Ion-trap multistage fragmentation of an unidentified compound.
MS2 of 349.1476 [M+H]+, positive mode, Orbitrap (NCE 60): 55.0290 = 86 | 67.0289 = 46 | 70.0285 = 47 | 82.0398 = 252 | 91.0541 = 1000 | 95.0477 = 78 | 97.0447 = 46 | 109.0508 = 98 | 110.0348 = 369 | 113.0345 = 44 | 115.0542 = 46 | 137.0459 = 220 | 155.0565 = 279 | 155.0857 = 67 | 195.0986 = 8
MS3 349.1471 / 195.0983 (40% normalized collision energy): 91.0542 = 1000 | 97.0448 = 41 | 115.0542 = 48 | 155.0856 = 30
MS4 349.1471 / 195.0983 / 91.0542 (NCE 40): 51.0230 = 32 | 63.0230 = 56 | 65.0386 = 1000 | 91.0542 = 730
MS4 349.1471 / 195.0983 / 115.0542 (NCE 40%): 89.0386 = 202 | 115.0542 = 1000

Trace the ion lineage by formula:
C17H19F2N4O2+, minus C5H6N4O2 gives C12H13F2+, minus C5H6F2 gives C7H7+
C17H19F2N4O2+, minus C5H6N4O2 gives C12H13F2+, minus C3H6F2 gives C9H7+
FORMULA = C17H18F2N4O2
CLASS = Diazines / Pyrimidines and pyrimidine derivatives
SMILES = O=C(NO)c1cnc(NC2(c3ccccc3)CCC(F)(F)CC2)nc1
